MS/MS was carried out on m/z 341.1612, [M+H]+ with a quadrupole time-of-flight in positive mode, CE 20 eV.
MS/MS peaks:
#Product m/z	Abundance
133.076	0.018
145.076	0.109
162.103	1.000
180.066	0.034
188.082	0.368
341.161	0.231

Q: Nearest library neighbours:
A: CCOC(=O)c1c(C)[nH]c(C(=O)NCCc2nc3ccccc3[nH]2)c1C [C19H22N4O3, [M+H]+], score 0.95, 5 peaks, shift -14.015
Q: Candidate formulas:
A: C18H20N4O3 (+1.1 ppm), C10H21F5N4O3 (+1.6 ppm), C9H25N8O2PS (-5.8 ppm), C8H21ClF4N8 (+7.5 ppm), C11H25N4O6P (+8.1 ppm); 51 CHNOPSFCl formulas within 10 ppm
Q: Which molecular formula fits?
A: C18H20N4O3
Q: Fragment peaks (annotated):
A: 188.082 C10H10N3O+, 162.103 C9H12N3+, 145.076 C9H9N2+
Q: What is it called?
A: methyl 5-{[2-(1H-1,3-benzodiazol-2-yl)ethyl]carbamoyl}-2,4-dimethyl-1H-pyrrole-3-carboxylate
Q: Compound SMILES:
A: COC(=O)c1c(C)[nH]c(C(=O)NCCc2nc3ccccc3[nH]2)c1C
